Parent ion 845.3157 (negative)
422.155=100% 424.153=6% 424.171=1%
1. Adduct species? [2M-H]-
2. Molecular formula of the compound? C23H25N3O3S
3. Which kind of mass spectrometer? Bruker timsTOF Pro 2
4. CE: 20 eV
5. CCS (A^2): 285.1
